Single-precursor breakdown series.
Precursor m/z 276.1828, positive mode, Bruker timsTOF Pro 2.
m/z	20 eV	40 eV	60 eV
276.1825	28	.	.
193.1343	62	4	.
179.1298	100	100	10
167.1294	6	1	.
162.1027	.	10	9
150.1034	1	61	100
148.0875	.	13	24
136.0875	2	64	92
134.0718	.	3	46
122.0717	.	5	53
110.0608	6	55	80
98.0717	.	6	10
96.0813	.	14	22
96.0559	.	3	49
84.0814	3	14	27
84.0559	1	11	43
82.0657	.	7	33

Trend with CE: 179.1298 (C9H15N4+) dominant early, 150.1034 (C8H12N3+) dominant late.
1. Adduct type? [M+H]+
2. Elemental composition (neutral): C14H21N5O
3. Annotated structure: Cc1nc(C2CCCCN2Cc2nc(C)c(C)o2)n[nH]1
4. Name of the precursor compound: 1-[(4,5-dimethyl-1,3-oxazol-2-yl)methyl]-2-(5-methyl-1H-1,2,4-triazol-3-yl)piperidine
